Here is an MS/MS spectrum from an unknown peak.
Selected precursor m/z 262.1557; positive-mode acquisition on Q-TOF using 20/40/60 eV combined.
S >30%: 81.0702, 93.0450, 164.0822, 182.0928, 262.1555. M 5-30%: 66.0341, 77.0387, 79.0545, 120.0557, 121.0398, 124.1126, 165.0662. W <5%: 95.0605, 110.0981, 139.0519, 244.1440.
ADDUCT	[M+H]+
FORMULA	C14H19N3O2
SMILES	Cc1cnc(C(=O)N2CCOC3(CCCC3)C2)cn1
